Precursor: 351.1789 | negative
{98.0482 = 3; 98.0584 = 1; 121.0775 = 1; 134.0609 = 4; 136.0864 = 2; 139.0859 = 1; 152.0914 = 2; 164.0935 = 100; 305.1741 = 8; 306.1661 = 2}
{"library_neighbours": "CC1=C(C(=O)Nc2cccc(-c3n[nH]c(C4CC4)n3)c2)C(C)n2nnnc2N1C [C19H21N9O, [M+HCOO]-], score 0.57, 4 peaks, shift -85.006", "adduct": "[M+HCOO]-", "formula": "C14H22N6O2", "smiles": "N1(C)C(C)=C(C(=O)NCC2CCCOC2)C(C)n2nnnc21", "instrument": "Bruker timsTOF Pro 2", "collision_energy": "40 eV", "ccs": "182.5"}
